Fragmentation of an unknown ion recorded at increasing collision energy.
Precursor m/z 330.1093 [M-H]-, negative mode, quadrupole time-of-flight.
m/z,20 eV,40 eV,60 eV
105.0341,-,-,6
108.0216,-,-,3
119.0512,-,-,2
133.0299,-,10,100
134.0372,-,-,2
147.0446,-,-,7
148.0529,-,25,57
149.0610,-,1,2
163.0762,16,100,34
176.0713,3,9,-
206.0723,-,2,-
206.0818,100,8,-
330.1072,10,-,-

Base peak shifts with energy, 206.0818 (C11H12NO3-) first, then 133.0299 (C8H5O2-) at the top of the ramp.
- Which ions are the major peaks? 206.0818 C11H12NO3-, 163.0762 C10H11O2-, 148.0529 C7H6N3O-, 133.0299 C8H5O2-
- Deduce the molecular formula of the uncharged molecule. C16H17N3O5
- What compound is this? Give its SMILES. COc1ccc2c(c1)OCC(C(=O)Nc1ccn(CC(=O)O)n1)C2
